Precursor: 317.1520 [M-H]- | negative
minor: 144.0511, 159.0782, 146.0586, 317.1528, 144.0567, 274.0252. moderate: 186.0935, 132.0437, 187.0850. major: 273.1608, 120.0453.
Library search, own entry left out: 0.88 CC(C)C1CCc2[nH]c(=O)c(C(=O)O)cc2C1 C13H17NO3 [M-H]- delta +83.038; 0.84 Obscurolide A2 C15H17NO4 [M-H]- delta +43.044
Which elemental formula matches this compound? C17H22N2O4
What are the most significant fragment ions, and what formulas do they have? 273.1608 C16H21N2O2-; 186.0935 C12H12NO-; 120.0453 C7H6NO-
Anyone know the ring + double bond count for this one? 8
Structure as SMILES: CC1CN(C(=O)c2cccc(C(=O)O)c2)CC1N1CCOCC1
Instrument: Bruker timsTOF Pro 2
Energy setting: 40 eV
CCS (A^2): 186.2
